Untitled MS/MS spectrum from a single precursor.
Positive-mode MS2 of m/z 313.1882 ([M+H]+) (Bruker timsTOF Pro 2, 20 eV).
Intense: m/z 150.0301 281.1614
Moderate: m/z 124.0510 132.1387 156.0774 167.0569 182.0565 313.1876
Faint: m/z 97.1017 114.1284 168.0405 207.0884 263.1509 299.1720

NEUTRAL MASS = 312.1798
PRECURSOR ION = C14H25N4O4+
FRAGMENTS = 281.1614 C13H21N4O3+; 182.0565 C7H8N3O3+; 150.0301 C6H4N3O2+
FORMULA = C14H24N4O4
RDBE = 5
GROUPS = ester, alcohol, methoxy, urea, pyrazole
NAME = methyl 5-{[(1-hydroxy-4,4-dimethylpentan-2-yl)carbamoyl]amino}-1-methyl-1H-pyrazole-3-carboxylate
SMILES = COC(=O)c1cc(NC(=O)NC(CO)CC(C)(C)C)n(C)n1
